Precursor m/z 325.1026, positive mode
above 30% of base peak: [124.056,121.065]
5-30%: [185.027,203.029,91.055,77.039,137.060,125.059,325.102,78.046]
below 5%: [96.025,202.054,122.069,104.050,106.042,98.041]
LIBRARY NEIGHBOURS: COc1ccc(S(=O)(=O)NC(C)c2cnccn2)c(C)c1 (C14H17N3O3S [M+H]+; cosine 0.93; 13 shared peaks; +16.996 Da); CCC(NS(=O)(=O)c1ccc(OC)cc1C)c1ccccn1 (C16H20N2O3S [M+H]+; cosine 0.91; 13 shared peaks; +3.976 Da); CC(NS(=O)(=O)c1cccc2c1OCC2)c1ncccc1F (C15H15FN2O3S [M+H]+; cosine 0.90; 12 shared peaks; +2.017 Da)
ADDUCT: [M+H]+
CANDIDATE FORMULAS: C13H11F3N6O (+2.1 ppm), C15H17FN2O3S (+2.9 ppm), C15H20N2O2S2 (-4.0 ppm), C9H17ClF4N4O2 (-7.1 ppm); 77 CHNOPSFCl formulas within 10 ppm
FORMULA: C15H17FN2O3S
FRAGMENTS: 202.054 C8H12NO3S+; 185.027 C8H9O3S+; 124.056 C7H7FN+; 96.025 C5H3FN+; 78.046 C6H6+
NAME: N-[1-(3-fluoropyridin-2-yl)ethyl]-4-methoxy-2-methylbenzene-1-sulfonamide
SMILES: S(=O)(=O)(NC(C)c1ncccc1F)c1ccc(OC)cc1C
INSTRUMENT: Bruker timsTOF Pro 2
COLLISION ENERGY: 20/40/60 eV combined
